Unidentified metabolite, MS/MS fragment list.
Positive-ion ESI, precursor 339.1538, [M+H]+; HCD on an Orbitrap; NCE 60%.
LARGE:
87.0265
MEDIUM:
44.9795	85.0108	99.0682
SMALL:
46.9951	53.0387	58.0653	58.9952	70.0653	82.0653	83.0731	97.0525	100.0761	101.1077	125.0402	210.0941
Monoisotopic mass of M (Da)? 338.1464. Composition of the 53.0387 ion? C4H5+. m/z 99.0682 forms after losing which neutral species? C12H15FNOS. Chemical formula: C17H23FN2O2S. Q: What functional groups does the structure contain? amide, tertiary amine, thioether, benzene ring, aryl fluoride. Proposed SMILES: O(CC(=O)N1CCCN(C2CCSC2)CC1)c1ccccc1F.
